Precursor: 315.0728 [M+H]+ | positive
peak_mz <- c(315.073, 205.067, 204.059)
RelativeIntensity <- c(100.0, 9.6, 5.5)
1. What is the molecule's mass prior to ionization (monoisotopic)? 314.0660
2. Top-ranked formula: C15H14N4S2
3. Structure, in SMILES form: C(=NNc1ncnc2sc3c(c12)CCCC3)c1cccs1
4. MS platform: Orbitrap ID-X
5. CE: 20% (normalized)
